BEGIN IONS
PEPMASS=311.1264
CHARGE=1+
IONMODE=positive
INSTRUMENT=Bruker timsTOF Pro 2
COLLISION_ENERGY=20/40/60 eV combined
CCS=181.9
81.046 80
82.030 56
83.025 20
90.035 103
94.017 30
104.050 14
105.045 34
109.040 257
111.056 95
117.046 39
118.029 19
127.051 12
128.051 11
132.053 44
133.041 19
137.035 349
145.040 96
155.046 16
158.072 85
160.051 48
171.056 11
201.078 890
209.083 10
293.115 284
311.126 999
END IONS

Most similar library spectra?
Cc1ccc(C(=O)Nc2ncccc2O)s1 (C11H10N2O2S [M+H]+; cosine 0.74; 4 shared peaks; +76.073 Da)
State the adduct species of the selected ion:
[M+H]+
What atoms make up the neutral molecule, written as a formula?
C15H14N6O2
Q: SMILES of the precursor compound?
COc1ccc(C(=O)Nc2cccc(-c3n[nH]c(C)n3)c2)nn1
